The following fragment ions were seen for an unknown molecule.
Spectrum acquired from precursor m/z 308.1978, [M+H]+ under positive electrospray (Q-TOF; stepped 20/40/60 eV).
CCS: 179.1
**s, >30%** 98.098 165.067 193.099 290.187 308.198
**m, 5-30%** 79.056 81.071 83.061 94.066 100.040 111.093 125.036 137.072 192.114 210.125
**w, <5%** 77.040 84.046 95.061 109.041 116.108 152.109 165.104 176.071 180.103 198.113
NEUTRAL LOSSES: H2O (water) to 290.187
FORMULA: C16H25N3O3
SMILES: O=C(CCc1nc(C2CCCC2)no1)NC1CCCCC1O
